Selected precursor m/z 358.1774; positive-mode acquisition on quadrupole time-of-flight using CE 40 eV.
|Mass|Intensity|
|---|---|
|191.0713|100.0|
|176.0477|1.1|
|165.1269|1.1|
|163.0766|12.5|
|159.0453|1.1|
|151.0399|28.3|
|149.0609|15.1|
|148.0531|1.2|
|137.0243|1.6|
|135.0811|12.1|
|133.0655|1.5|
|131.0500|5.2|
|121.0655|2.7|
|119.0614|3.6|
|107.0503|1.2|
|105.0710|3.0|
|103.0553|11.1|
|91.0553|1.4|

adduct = [M+H]+
formula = C19H23N3O4
smiles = COc1cc(OC2CC2)ccc1C(=O)N1CC(OC)CC1c1ncc[nH]1
name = 2-[(4R)-1-(4-cyclopropoxy-2-methoxybenzoyl)-4-methoxypyrrolidin-2-yl]-1H-imidazole
